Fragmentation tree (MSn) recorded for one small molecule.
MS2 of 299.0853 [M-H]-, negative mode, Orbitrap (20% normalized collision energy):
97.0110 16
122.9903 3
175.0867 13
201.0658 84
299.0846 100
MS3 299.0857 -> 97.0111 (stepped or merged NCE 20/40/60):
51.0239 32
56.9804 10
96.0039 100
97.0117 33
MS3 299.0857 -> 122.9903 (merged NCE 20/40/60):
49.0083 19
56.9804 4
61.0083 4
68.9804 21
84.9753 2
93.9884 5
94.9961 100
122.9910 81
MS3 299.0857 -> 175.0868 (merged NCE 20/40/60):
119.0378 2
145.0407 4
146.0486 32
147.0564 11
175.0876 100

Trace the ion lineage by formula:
C16H15N2O2S- -(C11H10N2O2)-> C5H5S-
C16H15N2O2S- -(C10H12N2O)-> C6H3OS-
C16H15N2O2S- -(C6H4OS)-> C10H11N2O-
formula: C16H16N2O2S
name: N-(1-ethyl-2-oxoindolin-5-yl)-2-(thiophen-2-yl)acetamide
smiles: CCN1C(=O)Cc2cc(NC(=O)Cc3cccs3)ccc21
